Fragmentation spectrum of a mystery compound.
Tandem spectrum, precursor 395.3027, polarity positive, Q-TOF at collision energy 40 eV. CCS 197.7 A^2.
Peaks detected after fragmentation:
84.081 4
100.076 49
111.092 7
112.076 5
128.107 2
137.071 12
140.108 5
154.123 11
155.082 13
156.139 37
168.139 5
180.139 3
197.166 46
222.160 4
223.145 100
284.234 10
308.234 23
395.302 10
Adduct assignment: [M+H]+. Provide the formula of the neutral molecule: C21H38N4O3. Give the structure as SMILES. C1(NC(=O)N2CCCC(C(=O)NC(CN3CCOCC3)C(C)C)C2)CCCC1.
